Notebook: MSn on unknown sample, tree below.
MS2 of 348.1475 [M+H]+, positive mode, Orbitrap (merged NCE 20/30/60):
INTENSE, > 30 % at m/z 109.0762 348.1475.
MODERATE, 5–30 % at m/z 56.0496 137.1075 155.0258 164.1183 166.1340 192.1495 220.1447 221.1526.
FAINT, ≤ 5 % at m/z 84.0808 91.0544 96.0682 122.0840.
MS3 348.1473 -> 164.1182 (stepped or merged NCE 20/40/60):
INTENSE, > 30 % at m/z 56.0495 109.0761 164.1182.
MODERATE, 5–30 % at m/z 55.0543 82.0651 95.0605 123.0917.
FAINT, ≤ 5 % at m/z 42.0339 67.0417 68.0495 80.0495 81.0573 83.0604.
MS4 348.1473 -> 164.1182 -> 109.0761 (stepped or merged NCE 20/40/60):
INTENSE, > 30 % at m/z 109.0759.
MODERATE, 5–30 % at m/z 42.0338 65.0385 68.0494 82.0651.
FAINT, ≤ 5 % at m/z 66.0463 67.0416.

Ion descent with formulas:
C18H23ClN3O2+ -(C9H9ClO2)-> C9H14N3+ -(C3H5N)-> C6H9N2+
Question: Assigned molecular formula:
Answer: C18H22ClN3O2
Question: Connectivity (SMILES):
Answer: CC(Oc1ccccc1Cl)C(=O)N1CCC(c2ccnn2C)CC1
